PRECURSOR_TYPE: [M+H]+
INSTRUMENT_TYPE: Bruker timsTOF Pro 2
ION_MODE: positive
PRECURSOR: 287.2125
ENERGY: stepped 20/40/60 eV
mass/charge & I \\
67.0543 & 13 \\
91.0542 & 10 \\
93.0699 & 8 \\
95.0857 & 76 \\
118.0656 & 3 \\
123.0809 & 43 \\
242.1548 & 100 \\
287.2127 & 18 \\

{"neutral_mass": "286.2045", "precursor_ion": "C18H27N2O+", "fragments": "242.1548 C16H20NO+, 123.0809 C8H11O+, 95.0857 C7H11+, 91.0542 C7H7+, 67.0543 C5H7+", "neutral_losses": "C2H7N (dimethylamine or ethylamine) to 242.1548", "diagnostic_ions": "91.0542 = benzyl/tropylium", "formula": "C18H26N2O", "rdbe": "7", "groups": "amide, tertiary amine, benzene ring", "smiles": "CN(C)Cc1ccc(CNC(=O)C23CCCCC2C3)cc1"}
